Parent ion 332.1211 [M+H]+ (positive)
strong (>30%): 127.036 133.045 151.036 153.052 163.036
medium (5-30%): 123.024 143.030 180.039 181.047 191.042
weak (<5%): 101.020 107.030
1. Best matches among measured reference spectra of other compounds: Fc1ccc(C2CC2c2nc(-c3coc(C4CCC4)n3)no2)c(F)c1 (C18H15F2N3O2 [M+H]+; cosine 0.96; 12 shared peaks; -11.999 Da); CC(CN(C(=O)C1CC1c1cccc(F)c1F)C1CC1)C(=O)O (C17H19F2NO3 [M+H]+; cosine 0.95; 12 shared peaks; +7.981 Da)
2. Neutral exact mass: 331.1132
3. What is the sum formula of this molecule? C17H15F2N3O2
4. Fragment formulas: 191.042 C10H5F2N2+; 153.052 C9H7F2+; 151.036 C9H5F2+; 133.045 C9H6F+; 127.036 C7H5F2+
5. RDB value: 11
6. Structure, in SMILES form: CCCc1nc(-c2noc(C3CC3c3ccc(F)cc3F)n2)co1
7. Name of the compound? rac-5-[(1R,2R)-2-(2,4-difluorophenyl)cyclopropyl]-3-(2-propyl-1,3-oxazol-4-yl)-1,2,4-oxadiazole
8. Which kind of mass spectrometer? Bruker timsTOF Pro 2
9. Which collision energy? 60 eV
10. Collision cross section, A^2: 183.8
